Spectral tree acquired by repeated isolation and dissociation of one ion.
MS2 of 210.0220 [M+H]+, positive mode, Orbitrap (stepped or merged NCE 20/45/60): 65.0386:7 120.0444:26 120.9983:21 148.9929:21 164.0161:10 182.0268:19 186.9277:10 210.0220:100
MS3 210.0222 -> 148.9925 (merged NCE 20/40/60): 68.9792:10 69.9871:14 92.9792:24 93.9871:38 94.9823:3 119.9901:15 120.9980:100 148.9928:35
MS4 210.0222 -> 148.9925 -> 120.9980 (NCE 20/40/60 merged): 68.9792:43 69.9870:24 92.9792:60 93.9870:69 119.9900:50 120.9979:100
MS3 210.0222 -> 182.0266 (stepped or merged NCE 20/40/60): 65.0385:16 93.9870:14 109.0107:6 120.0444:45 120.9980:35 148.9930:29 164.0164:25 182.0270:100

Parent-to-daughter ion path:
C9H8NO3S+ -(C2H5O2)-> C7H3NOS+ -(CO)-> C6H3NS+
C9H8NO3S+ -(CO)-> C8H8NO2S+
What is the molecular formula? C9H7NO3S. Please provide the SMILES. n1sc2cc(OC)ccc2c1C(=O)O.
